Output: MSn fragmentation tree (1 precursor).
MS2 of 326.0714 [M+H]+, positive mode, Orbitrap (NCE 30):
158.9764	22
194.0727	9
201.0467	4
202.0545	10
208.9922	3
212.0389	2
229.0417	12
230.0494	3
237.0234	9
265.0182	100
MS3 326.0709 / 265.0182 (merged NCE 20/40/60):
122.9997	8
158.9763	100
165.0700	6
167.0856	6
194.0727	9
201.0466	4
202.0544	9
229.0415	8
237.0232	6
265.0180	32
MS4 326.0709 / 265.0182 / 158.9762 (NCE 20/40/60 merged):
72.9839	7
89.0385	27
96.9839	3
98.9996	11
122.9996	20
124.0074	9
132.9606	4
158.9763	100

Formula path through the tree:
C16H18Cl2NO2+, minus C2H7NO gives C14H11Cl2O+, minus C7H6O gives C7H5Cl2+
Formula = C16H17Cl2NO2
Smiles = OCCNCc1cccc(OCc2ccc(Cl)cc2Cl)c1
